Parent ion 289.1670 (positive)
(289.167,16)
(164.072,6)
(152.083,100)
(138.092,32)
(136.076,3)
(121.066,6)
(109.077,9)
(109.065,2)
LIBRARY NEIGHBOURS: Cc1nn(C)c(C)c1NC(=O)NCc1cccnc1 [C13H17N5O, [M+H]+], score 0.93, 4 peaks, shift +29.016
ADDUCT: [M+H]+
FORMULA: C15H20N4O2
PRECURSOR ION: C15H21N4O2+
FRAGMENTS: 152.083 C7H10N3O+, 138.092 C8H12NO+, 109.077 C6H9N2+
GROUPS: urea; furan; pyrazole
SMILES: Cn1ccc(CCNC(=O)N2CCCc3occc3C2)n1
NAME: N-[2-(1-methyl-1H-pyrazol-3-yl)ethyl]-4H,5H,6H,7H,8H-furo[3,2-c]azepine-5-carboxamide
INSTRUMENT: Bruker timsTOF Pro 2
COLLISION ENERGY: 20 eV
